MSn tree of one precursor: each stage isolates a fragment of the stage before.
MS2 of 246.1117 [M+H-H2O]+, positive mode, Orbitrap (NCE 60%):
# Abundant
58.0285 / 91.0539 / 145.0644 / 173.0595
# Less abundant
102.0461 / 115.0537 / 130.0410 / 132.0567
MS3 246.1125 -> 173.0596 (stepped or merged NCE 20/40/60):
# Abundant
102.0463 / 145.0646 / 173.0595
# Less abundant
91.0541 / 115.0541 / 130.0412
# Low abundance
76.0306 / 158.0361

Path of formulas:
C14H16NO3+ -(C3H7NO)-> C11H9O2+
1. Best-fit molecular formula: C14H17NO4
2. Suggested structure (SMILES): COc1ccc(C2C(C(=O)O)CCC(=O)N2C)cc1
